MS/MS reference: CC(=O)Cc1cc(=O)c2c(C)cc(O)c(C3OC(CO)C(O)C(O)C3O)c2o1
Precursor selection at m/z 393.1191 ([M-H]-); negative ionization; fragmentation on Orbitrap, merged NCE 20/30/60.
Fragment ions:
393.1169=923
303.0860=79
273.0756=999
245.0810=213
231.0655=95
213.0552=35
203.0707=314
202.0630=350
201.0553=58
189.0553=30
173.0603=35
171.0448=21
161.0605=76
159.0811=25
